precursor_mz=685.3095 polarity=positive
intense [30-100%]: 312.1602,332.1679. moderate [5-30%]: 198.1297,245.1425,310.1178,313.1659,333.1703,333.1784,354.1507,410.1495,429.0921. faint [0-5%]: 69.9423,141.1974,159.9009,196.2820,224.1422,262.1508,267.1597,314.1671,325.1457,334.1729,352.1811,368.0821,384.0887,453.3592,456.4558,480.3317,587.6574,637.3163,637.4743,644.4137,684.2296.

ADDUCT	[2M+Na]+
FORMULA	C16H23F2NO4
RDBE	5
SMILES	CC(F)(F)C1(C(=O)N2CCC(C3CCC(C(=O)O)O3)CC2)CC1
INSTRUMENT	Bruker timsTOF Pro 2
COLLISION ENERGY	stepped 20/40/60 eV
CCS	232.4
